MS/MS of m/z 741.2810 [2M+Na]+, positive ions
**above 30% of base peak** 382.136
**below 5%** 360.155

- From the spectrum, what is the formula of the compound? C16H20F3N3O3
- Which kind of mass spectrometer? Bruker timsTOF Pro 2
- Collision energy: 20 eV
- CCS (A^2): 275.2
